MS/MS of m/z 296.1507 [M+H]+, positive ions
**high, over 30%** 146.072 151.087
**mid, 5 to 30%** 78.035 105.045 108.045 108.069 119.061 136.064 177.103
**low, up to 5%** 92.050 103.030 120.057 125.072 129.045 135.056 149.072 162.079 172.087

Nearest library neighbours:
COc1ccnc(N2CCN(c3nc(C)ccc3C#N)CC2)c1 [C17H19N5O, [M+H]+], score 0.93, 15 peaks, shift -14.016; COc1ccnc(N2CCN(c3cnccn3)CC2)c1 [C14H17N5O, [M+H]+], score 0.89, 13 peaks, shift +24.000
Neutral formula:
C16H17N5O
Annotated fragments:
177.103 C10H13N2O+; 151.087 C8H11N2O+; 146.072 C8H8N3+; 119.061 C7H7N2+; 108.069 C6H8N2+; 108.045 C6H6NO+; 105.045 C6H5N2+; 78.035 C5H4N+
Identify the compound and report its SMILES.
COc1ccnc(N2CCN(c3ncccc3C#N)CC2)c1
Instrument:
Bruker timsTOF Pro 2
Energy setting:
40 eV
Collision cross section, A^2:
169.2
